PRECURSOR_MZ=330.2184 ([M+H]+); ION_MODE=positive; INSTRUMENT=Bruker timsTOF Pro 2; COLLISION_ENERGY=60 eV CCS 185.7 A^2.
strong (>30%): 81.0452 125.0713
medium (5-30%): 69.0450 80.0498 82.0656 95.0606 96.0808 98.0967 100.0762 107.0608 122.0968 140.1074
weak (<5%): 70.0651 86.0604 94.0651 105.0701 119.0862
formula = C19H27N3O2
smiles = Cc1ccc(OC2CCN(CC(O)Cn3cccn3)CC2)cc1C
